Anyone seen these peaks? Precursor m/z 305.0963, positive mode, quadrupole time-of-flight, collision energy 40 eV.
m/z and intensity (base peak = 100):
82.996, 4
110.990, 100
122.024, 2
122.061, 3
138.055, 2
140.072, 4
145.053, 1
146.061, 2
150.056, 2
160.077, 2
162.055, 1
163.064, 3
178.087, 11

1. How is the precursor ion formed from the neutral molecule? [M+H]+
2. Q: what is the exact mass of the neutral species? 304.0882
3. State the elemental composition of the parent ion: C15H17N2O3S+
4. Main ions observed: 178.087 C10H12NO2+; 140.072 C7H10NO2+; 110.990 C5H3OS+
5. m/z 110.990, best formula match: C5H3OS+
6. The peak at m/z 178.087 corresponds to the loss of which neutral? C5H5NOS
7. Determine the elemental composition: C15H16N2O3S
8. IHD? 9
9. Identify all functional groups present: amide; methoxy; pyridine; thiophene
10. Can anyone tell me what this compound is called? N-[(2R,3S)-2-(6-methoxypyridin-3-yl)oxolan-3-yl]thiophene-3-carboxamide
11. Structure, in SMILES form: COc1ccc(C2OCCC2NC(=O)c2ccsc2)cn1
